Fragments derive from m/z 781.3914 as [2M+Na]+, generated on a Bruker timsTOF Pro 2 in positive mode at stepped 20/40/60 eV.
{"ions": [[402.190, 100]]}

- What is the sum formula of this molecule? C21H25N5O2
- Key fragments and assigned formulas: 402.190 C21H25N5NaO2+
